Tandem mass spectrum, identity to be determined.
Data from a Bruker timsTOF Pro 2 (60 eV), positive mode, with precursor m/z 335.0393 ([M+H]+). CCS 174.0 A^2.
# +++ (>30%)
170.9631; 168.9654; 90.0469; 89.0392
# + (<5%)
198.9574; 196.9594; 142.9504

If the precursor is [M+H]+, then M = 335.0393 - 1.0073 = 334.0320 Da.
Allowing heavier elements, C15H15BrN2O2 fits at +1.0 ppm (RDBE 9).
Sub-formulas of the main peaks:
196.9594 C8H6BrO+, loss of C7H10N2O
168.9654 C7H6Br+, loss of C8H10N2O2
90.0469 C7H6+, loss of C8H10BrN2O2
89.0392 C7H5+, loss of C8H11BrN2O2
Here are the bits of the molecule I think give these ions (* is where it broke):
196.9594 *C(=O)c1cccc(Br)c1C
168.9654 *c1cccc(Br)c1C
90.0469 *c1cccc(*)c1C
89.0392 *c1cccc(*)c1C
This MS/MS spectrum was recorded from Cc1noc(C2CC2)c1NC(=O)c1cccc(Br)c1C, which has the formula C15H15BrN2O2.
